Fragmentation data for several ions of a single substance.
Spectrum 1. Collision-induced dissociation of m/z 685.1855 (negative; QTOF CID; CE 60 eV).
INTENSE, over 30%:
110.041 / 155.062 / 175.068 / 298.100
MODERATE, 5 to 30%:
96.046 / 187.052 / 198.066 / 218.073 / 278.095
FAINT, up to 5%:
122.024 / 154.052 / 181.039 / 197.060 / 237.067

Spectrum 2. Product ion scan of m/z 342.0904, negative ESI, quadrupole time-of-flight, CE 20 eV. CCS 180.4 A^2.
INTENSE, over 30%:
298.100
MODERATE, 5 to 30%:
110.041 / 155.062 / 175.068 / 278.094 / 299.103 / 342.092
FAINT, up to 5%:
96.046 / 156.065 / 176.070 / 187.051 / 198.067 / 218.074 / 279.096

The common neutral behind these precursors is 343.0964 from 685.1855 as [2M-H]-, 343.0977 from 342.0904 as [M-H]-.
Question: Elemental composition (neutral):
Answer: C17H14FN3O4
Question: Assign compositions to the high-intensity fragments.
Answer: from the [2M-H]- precursor, 298.100 C16H13FN3O2-, 218.073 C11H9FN3O-, 187.052 C10H7N2O2-, 175.068 C10H8FN2-, 155.062 C10H7N2-
Question: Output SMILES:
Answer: Cc1c(C(=O)NCc2ccc(C(=O)O)o2)cnn1-c1ccccc1F
Question: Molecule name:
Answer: 5-({[1-(2-fluorophenyl)-5-methyl-1H-pyrazol-4-yl]formamido}methyl)furan-2-carboxylic acid
